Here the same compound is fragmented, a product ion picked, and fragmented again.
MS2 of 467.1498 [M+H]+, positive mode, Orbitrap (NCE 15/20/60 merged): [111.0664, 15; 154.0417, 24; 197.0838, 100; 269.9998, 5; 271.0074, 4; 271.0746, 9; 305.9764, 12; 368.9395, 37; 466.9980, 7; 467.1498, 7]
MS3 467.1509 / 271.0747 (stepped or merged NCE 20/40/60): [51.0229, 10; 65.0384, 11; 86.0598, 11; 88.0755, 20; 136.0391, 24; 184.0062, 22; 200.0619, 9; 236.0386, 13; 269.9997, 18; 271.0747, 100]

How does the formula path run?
C21H28ClN4O4S+, minus C10H13ClN2 gives C11H15N2O4S+
Neutral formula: C21H27ClN4O4S. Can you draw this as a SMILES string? Cc1[nH]c(C(=O)N2CCN(c3cccc(Cl)c3)CC2)c(C)c1S(=O)(=O)N1CCOCC1. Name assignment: 4-({5-[4-(3-CHLOROPHENYL)PIPERAZINE-1-CARBONYL]-2,4-DIMETHYL-1H-PYRROL-3-YL}SULFONYL)MORPHOLINE.
